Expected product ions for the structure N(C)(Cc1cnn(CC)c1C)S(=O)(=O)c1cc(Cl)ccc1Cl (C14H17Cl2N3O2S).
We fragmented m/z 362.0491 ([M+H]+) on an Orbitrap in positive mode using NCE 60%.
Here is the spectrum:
MEDIUM: m/z 82.065; 208.922; 105.033
STRONG: m/z 109.076; 172.966; 123.091; 95.060; 124.099
